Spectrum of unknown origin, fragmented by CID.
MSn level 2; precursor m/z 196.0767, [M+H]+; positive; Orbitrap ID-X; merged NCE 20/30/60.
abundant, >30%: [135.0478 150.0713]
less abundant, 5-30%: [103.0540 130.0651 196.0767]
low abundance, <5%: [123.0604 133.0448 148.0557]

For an [M+H]+ ion, the uncharged species has mass 196.0767 - 1.0073 = 195.0694 Da.
Exam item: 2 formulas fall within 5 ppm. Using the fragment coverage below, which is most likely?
C10H10FNO2 -0.7 ppm, 100%
C5H11ClFN5 +3.7 ppm, 12%
The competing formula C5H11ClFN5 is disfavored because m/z 150.0713, explained by C10H10FNO2 as C9H9FN+, is not a subformula ion of it.
With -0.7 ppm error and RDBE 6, C10H10FNO2 fits the fragments better than the alternatives.
Formulas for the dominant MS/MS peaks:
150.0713 C9H9FN+, loss of formic acid (or H2O + CO) (CH2O2)
148.0557 C9H7FN+, loss of CH4O2
135.0478 C8H6FN+, loss of C2H5O2
133.0448 C9H6F+, loss of CH5NO2
130.0651 C9H8N+, loss of CH3FO2
123.0604 C8H8F+, loss of C2H3NO2
103.0540 C8H7+, loss of C2H4FNO2
Bond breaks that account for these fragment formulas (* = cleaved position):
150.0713 *C1CCNc2cc(F)ccc21
148.0557 *C1CCNc2cc(F)ccc21
135.0478 *CCNc1cc(F)ccc1*
130.0651 *c1ccc2c(c1)NCCC2*
Compound: 7-fluoro-1,2,3,4-tetrahydroquinoline-4-carboxylic acid. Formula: C10H10FNO2. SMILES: O=C(O)C1CCNc2cc(F)ccc21.
